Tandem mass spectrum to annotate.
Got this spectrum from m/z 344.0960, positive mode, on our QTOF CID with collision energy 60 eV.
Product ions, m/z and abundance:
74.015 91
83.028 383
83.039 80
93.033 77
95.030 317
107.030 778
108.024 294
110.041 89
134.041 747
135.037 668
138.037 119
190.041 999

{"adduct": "[M+H]+", "formula": "C16H11F2N5O2", "smiles": "c1nn(-c2ccc(F)cc2)nc1C(=O)Nc1ccc(C(N)=O)cc1F"}
